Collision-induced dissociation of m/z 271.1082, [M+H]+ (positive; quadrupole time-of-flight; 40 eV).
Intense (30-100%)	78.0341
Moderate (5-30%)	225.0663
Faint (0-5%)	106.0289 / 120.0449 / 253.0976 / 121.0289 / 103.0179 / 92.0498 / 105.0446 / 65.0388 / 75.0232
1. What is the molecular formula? C15H14N2O3
2. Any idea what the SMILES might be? c1(C(=O)OCC)ccc(NC(=O)c2ccccn2)cc1
